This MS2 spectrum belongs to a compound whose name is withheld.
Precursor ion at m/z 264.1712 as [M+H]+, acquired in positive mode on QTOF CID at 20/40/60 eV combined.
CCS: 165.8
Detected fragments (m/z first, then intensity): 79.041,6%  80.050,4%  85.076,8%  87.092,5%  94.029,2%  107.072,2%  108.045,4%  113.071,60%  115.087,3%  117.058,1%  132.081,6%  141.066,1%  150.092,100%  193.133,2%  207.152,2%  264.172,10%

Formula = C14H21N3O2
Smiles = C(C)(C)Cc1c[nH]c(C(=O)N2CCN(C)C(=O)C2)c1
